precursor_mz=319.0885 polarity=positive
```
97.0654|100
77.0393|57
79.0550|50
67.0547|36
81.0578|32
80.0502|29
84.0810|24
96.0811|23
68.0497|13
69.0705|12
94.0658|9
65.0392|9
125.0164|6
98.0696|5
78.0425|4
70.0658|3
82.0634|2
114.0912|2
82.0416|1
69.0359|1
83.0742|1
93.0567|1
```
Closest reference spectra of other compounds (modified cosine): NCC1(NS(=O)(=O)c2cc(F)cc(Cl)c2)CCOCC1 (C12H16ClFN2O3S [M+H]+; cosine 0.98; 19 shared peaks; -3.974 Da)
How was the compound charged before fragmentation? [M+H]+
Which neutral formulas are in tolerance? C13H19ClN2O3S (+2.3 ppm), C11H18N4O3S2 (-2.5 ppm), C9H9F3N8O2 (+3.7 ppm), C13H19ClF4S (-6.3 ppm), C9H17F2N2O6P (+6.3 ppm); 77 CHNOPSFCl formulas within 10 ppm
Which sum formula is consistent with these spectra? C13H19ClN2O3S
Annotate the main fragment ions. 97.0654 C6H9O+; 96.0811 C6H10N+; 84.0810 C5H10N+; 81.0578 C5H7N+; 80.0502 C5H6N+; 79.0550 C6H7+; 77.0393 C6H5+; 67.0547 C5H7+
Which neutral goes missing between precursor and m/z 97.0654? C7H11ClN2O2S
Any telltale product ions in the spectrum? 77.0393 = phenyl
In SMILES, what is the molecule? Cc1ccc(Cl)c(S(=O)(=O)NC2(CN)CCOCC2)c1
MS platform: Bruker timsTOF Pro 2
CE: 60 eV
Collision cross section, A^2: 172.2
